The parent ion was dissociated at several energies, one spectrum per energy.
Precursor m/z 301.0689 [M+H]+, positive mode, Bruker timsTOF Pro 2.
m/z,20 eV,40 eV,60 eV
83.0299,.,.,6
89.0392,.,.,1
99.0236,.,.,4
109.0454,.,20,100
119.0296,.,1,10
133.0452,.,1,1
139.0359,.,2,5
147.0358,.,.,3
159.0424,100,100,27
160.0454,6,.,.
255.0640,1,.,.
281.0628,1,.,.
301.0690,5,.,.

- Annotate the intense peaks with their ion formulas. 159.0424 C8H6F3+; 119.0296 C8H4F+
- Molecular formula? C14H11F3O4
- Structural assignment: O=c1cc(CO)occ1OCc1ccccc1C(F)(F)F
